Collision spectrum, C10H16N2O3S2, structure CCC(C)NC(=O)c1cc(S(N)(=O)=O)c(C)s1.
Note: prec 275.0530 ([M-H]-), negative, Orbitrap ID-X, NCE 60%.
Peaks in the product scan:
[56.980: 0.05; 61.970: 0.28 "NOS-"; 63.962: 0.07 "O2S-"; 75.003: 0.04; 77.965: 0.07 "NO2S-"; 78.973: 0.06 "HNO2S-"; 79.981: 1.00 "H2NO2S-"; 118.993: 0.04; 175.984: 0.07 "C5H6NO2S2-"]
